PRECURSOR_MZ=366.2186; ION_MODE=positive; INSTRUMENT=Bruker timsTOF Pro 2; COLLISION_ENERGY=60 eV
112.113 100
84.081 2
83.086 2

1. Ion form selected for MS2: [M+H]+
2. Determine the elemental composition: C22H27N3O2
3. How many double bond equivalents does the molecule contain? 11
4. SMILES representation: O=C(CN1CCCCCC1)Nc1ccccc1C(=O)NCc1ccccc1
